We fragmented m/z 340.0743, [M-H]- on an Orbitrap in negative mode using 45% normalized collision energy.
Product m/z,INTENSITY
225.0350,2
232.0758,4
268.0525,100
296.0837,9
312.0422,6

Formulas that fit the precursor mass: C10H12FN9O2S (-0.9 ppm), C19H16ClNO3 (-0.9 ppm), C15H14F3N3OS (+1.8 ppm), C14H13F2N3O5 (-2.2 ppm), C14H16ClF4NO2 (+3.0 ppm); 44 CHNOPSFCl formulas within 5 ppm. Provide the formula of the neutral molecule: C19H16ClNO3. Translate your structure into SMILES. c1(-c2ccc(C3(O)CCC3)cc2)cc2c(C(=O)O)c[nH]c2cc1Cl.
